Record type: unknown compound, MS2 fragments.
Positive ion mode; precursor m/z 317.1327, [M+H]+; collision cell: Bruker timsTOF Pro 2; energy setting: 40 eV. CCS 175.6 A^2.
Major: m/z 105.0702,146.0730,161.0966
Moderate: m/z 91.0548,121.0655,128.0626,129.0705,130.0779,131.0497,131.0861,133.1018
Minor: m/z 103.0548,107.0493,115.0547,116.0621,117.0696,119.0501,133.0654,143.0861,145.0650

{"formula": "C17H20N2O2S", "rdbe": "9", "groups": "amide; methoxy; benzene ring; thiazole", "smiles": "COc1cc(C2(C(=O)N(C)Cc3cscn3)CC2)ccc1C", "name": "1-(3-methoxy-4-methylphenyl)-N-methyl-N-[(1,3-thiazol-4-yl)methyl]cyclopropane-1-carboxamide"}
